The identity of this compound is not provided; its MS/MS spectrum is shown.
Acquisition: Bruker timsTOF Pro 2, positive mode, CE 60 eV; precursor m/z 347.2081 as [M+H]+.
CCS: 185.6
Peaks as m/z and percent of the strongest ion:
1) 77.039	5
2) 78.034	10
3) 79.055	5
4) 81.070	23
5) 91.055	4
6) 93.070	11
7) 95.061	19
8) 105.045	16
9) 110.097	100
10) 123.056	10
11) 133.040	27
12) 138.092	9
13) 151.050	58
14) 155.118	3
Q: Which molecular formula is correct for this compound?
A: C18H26N4O3
Q: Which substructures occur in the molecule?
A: amide, urea, pyridine, pyrrolidine
Q: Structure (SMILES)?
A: Cc1cnc(OC(C)C)c(NC(=O)N2CC3CCCC3(C(N)=O)C2)c1
